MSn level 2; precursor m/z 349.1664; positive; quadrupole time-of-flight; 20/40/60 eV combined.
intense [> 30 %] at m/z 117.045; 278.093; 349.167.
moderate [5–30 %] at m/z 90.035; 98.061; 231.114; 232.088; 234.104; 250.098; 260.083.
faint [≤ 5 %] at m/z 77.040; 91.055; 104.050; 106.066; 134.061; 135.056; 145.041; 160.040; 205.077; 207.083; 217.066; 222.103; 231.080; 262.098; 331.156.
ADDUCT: [M+H]+
NEUTRAL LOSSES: C4H9N (pyrrolidine) to 278.093
FORMULA: C20H20N4O2
GROUPS: amide; nitrile; benzene ring; pyridine; pyrrolidine
SMILES: Cc1nc(C(=O)Nc2cccc(C(=O)N3CCCC3)c2C)ccc1C#N
